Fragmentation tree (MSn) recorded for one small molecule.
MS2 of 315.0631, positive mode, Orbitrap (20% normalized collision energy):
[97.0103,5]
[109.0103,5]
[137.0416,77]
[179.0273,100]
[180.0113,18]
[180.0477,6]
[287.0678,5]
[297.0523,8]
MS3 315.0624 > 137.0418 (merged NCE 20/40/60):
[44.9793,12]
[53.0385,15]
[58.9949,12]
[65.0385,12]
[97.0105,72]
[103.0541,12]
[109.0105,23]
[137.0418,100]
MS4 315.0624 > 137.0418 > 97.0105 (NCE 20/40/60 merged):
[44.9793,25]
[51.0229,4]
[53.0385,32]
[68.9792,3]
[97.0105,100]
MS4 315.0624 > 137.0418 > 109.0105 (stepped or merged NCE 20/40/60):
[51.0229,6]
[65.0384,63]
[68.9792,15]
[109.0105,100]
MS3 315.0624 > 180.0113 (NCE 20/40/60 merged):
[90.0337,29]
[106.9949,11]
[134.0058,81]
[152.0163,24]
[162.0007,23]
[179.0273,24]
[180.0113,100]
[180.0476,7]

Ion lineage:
C16H15N2OS2+ -(C8H6N2OS)-> C8H9S+ -(C3H4)-> C5H5S+
C16H15N2OS2+ -(C8H6N2OS)-> C8H9S+ -(C2H4)-> C6H5S+
Adduct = [M+H]+
Formula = C16H14N2OS2
Smiles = O=C(NCC1(c2ccsc2)CC1)c1nc2ccccc2s1
